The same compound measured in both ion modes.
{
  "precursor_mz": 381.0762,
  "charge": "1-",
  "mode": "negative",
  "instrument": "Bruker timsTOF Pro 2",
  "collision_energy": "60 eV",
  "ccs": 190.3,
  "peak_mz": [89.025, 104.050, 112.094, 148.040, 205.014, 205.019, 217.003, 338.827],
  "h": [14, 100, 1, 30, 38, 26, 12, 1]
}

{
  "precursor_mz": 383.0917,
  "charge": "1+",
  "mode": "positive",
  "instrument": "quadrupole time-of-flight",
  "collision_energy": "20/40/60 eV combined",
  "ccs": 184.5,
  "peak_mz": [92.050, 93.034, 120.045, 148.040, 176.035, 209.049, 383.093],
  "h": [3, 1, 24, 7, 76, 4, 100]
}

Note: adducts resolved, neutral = 382.0835 from 381.0762 as [M-H]-; 382.0844 from 383.0917 as [M+H]+.
formula: C19H15ClN4O3
fragments: from the [M+H]+ precursor, 176.035 C9H6NO3+, 148.040 C8H6NO2+, 120.045 C7H6NO+
smiles: Cc1cc(NC(=O)c2cccc3c2oc(=O)n3C)n(-c2ccc(Cl)cc2)n1
